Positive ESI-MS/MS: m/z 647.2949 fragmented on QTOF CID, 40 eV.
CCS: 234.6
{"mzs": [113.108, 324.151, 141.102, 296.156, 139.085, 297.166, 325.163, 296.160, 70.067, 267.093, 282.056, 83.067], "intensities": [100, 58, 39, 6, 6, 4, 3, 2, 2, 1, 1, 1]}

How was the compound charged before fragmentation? [2M+H]+. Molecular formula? C16H19F2N3O2. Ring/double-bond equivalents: 8. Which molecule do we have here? 4-cyclopropyl-N-[2-(2,3-difluorophenyl)ethyl]-3-oxopiperazine-1-carboxamide. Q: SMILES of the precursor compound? O=C(NCCc1cccc(F)c1F)N1CCN(C2CC2)C(=O)C1.
